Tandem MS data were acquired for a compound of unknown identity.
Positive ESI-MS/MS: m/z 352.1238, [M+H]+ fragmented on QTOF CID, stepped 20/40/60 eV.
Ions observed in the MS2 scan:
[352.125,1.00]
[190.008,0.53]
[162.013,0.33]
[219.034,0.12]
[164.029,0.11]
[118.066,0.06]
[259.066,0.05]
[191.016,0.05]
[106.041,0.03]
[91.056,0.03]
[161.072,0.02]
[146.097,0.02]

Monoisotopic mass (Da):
351.1154
Assign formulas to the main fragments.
219.034 C9H7N4OS+, 190.008 C8H4N3OS+, 164.029 C7H6N3S+, 162.013 C7H4N3S+, 118.066 C8H8N+
What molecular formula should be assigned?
C18H17N5OS
Putative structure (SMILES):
O=C(c1cnc(-c2ncccn2)s1)N1CCC(Nc2ccccc2)C1
